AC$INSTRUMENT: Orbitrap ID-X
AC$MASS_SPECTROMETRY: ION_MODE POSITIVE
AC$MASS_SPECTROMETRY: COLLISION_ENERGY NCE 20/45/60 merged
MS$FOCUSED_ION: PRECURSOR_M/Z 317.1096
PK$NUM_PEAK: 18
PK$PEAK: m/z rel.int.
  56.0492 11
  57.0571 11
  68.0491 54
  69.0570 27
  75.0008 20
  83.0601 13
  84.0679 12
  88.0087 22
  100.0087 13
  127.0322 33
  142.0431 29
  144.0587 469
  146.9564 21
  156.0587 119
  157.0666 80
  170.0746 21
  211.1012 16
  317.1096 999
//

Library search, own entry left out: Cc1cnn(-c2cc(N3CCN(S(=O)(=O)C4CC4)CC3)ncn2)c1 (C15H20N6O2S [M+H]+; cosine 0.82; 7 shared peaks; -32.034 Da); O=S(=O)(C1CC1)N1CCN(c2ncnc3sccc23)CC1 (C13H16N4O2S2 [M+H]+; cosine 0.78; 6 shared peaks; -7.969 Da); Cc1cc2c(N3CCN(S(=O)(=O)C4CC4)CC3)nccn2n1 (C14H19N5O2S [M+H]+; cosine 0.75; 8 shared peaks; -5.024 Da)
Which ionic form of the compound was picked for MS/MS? [M+H]+
Mass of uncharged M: 316.1028
Anyone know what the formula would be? C12H20N4O2S2
Groups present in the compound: sulfonamide, piperazine
Structure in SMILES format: CC(C)c1nnc(N2CCN(S(=O)(=O)C3CC3)CC2)s1
